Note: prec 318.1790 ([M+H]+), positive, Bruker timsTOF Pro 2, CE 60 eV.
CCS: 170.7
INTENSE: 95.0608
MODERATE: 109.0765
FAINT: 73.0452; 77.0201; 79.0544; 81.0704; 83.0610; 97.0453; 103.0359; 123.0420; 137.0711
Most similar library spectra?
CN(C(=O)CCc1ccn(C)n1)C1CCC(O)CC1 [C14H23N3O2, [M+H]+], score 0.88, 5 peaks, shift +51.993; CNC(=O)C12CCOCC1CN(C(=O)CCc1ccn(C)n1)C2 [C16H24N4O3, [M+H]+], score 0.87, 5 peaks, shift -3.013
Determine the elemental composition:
C15H22F3N3O
Deduced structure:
Cn1nccc1CCC(=O)NC1CCCCC1CC(F)(F)F
